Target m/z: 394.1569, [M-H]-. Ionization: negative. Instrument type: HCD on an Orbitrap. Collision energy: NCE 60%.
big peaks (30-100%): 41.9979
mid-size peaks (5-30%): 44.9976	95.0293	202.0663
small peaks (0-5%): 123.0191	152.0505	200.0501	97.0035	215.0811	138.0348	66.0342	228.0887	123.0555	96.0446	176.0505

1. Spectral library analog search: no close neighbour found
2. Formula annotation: C22H22FN3O3
3. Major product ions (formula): 152.0505 C11H6N-, 41.9979 CNO-
4. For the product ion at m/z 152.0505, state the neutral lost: C11H15FN2O3
5. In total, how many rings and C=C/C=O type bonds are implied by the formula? 13
6. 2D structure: c1cc(C)ccc1CN1C(=O)NC2(CCCN(C(=O)c3cccc(F)c3)C2)C1=O
